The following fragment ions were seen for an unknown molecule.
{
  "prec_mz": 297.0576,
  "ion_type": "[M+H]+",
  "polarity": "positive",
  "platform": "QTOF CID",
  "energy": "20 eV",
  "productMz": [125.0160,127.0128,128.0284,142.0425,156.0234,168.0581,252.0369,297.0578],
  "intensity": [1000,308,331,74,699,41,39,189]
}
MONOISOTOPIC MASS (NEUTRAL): 296.0499
What's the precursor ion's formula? C12H14ClN4OS+
Write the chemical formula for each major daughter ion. 168.0581 C9H11ClN+, 156.0234 C5H6N3OS+, 142.0425 C7H9ClN+, 128.0284 C4H6N3S+, 125.0160 C7H6Cl+
Fragment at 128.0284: C4H6N3S+
The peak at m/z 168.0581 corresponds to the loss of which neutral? C3H3N3OS
Diagnostic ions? 125.0160 = chlorobenzyl
Which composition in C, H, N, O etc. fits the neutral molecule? C12H13ClN4OS
Rings/DBs: 8
Substructures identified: amide; thioether; benzene ring; aryl chloride
Name: N-[(4-chlorophenyl)methyl]-2-(4H-1,2,4-triazol-3-ylsulfanyl)propanamide
Assigned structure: C(=O)(NCc1ccc(Cl)cc1)C(C)Sc1nnc[nH]1
